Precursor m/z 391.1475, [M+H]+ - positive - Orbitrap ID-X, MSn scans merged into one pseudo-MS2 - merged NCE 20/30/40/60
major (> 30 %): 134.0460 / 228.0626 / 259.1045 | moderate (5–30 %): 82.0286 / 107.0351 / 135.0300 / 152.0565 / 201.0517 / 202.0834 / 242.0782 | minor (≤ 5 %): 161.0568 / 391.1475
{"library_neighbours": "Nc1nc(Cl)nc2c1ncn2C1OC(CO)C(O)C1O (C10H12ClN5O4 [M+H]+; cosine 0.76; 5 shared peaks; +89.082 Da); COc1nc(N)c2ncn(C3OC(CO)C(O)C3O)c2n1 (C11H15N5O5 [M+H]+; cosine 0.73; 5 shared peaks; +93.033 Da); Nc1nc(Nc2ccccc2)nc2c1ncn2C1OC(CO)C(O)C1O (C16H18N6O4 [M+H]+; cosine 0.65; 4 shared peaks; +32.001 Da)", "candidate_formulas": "C15H18N8O5 (+0.5 ppm), C14H23ClN6O5 (-4.2 ppm), C16H26ClF3O5 (-4.8 ppm); 70 CHNOPSFCl formulas within 5 ppm", "formula": "C15H18N8O5", "precursor_ion": "C15H19N8O5+", "fragments": "259.1045 C10H11N8O+, 228.0626 C9H6N7O+, 134.0460 C5H4N5+", "smiles": "CNC(=O)c1cnn(-c2nc(N)c3ncn(C4OC(CO)C(O)C4O)c3n2)c1", "name": "Regadenoson"}
